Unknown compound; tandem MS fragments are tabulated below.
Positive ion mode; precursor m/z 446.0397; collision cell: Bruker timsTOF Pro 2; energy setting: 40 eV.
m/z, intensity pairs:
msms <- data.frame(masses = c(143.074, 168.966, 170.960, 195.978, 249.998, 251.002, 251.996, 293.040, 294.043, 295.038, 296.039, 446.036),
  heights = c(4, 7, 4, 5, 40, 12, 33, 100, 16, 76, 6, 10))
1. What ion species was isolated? [M+H]+
2. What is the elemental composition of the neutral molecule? C19H17BrClN5O
3. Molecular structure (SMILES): O=C(Nc1ccc(Cl)cc1)N1CCn2c(Cc3cccc(Br)c3)nnc2C1
4. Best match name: 3-[(3-bromophenyl)methyl]-N-(4-chlorophenyl)-5H,6H,7H,8H-[1,2,4]triazolo[4,3-a]pyrazine-7-carboxamide
